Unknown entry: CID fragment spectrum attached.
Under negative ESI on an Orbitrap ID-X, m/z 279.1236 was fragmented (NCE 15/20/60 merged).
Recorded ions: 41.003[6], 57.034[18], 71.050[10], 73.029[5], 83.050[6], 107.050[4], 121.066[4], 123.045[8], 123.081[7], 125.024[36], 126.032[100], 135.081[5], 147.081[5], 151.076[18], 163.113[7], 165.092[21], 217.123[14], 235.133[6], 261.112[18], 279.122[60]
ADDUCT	[M-H]-
FORMULA	C15H20O5
CLASS	Prenol lipids / Terpene lactones
NP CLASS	Terpenoids > Sesquiterpenoids
SMILES	C1(=O)OC2(O)CC3(C)OC3CCC3(C)OC3CC2=C1C
